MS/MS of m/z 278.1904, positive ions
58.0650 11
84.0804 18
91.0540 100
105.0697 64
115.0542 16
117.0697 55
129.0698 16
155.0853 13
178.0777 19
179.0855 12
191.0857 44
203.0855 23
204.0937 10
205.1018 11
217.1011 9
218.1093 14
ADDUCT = [M+H]+
CANDIDATE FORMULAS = C20H23N (+0.3 ppm), C10H21F2N7 (+1.7 ppm), C12H27N3O2S (+2.6 ppm), C17H24FNO (-3.9 ppm)
FORMULA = C20H23N
FRAGMENTS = 117.0697 C9H9+; 105.0697 C8H9+; 91.0540 C7H7+
NAME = amitriptyline
SMILES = CN(C)CCC=C1c2ccccc2CCc2ccccc21
INSTRUMENT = Orbitrap ID-X
COLLISION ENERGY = NCE 60%
